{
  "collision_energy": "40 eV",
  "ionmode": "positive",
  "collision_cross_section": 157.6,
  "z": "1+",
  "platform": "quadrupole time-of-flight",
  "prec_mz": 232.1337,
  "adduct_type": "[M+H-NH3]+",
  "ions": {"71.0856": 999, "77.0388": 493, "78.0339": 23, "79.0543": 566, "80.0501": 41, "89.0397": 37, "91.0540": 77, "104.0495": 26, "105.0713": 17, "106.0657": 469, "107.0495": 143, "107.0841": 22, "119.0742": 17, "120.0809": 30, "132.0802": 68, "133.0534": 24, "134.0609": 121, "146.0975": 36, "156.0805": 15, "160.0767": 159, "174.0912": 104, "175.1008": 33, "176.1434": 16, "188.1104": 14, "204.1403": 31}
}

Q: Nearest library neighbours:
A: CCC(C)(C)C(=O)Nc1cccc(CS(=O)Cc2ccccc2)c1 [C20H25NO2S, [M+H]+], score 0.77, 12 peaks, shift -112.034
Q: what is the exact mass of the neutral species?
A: 248.1525
Q: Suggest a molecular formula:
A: C14H20N2O2
Q: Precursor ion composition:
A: C14H18NO2+
Q: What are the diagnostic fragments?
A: 77.0388 = phenyl
Q: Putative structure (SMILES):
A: Cc1ccc(NC(=O)C(C)(C)CC)cc1C(N)=O
